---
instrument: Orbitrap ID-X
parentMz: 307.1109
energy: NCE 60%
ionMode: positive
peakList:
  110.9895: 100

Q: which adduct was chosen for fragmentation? [M+H]+
Formula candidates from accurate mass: C15H18N2O3S (-0.6 ppm), C12H22ClF3OS (+1.4 ppm), C10H18F4N2O2S (+3.6 ppm), C8H21ClFN4O3P (+4.1 ppm); 28 CHNOPSFCl formulas within 5 ppm
Give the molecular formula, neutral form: C15H18N2O3S
Q: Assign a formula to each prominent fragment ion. 110.9895 C5H3OS+
What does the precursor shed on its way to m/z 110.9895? C10H16N2O2
Compound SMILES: O=C(NCC(c1ccco1)N1CCOCC1)c1ccsc1
